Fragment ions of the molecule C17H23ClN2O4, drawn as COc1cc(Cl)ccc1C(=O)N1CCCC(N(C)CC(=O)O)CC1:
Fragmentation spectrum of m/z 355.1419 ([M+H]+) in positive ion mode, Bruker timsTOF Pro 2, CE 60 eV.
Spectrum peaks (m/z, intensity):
169.0052; 999 (C8H6ClO2+) | 125.9870; 341 (C6H3ClO+) | 110.9999; 311 (C6H4Cl+) | 153.9820; 94 (C7H3ClO2+) | 77.0390; 75 (C6H5+) | 113.0155; 48 (C6H6Cl+) | 75.0234; 28 (C6H3+).
